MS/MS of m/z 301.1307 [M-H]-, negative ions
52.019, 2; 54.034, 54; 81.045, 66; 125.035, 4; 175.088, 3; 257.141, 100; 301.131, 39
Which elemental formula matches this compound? C15H18N4O3. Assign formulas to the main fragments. 257.141 C14H17N4O-, 175.088 C10H11N2O-, 125.035 C5H5N2O2-, 81.045 C4H5N2-. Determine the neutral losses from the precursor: CO2 (carbon dioxide) to 257.141. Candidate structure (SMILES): Cc1c(NC(=O)c2c(C(=O)O)cnn2C)cccc1N(C)C. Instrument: Orbitrap ID-X. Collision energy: stepped or merged NCE 20/30/60.
